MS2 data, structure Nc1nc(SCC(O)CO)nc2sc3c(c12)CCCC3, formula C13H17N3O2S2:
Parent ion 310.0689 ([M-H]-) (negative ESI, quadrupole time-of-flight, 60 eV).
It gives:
106.0688 / 0.03; 115.0304 / 0.03; 122.0071 / 0.03; 149.0197 / 0.03; 150.0385 / 1.00; 174.0123 / 0.25; 176.0419 / 0.33; 202.0436 / 0.07; 202.0570 / 0.03; 222.0168 / 0.04
CCS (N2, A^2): 171.7
